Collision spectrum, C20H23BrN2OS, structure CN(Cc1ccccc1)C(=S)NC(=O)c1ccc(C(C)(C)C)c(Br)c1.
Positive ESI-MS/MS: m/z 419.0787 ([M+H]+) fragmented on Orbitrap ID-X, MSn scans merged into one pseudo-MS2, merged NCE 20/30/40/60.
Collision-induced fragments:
41.039; I=24
51.023; I=43
63.023; I=44
65.038; I=394
91.054; I=1000
117.070; I=49
132.093; I=26
164.053; I=36
167.957; I=44
168.965; I=28
195.988; I=24
223.983; I=28
239.007; I=97
419.080; I=46
